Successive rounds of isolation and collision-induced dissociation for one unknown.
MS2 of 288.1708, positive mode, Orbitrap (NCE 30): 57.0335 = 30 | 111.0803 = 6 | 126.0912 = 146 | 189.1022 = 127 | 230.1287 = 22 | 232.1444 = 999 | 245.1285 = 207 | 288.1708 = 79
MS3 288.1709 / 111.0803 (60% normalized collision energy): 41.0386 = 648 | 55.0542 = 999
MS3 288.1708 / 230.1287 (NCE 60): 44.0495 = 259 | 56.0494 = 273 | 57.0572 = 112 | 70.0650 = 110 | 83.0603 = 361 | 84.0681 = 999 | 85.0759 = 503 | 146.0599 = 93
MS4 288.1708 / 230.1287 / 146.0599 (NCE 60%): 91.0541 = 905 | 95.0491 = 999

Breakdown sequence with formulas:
C16H22N3O2+, minus C9H11N3O gives C7H11O+
C16H22N3O2+, minus C3H6O gives C13H16N3O+, minus C4H8N2 gives C9H8NO+
Question: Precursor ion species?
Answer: [M+H]+
Question: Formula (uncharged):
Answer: C16H21N3O2
Question: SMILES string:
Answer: CCC(=O)N1CCN(CCOc2ccccc2C#N)CC1
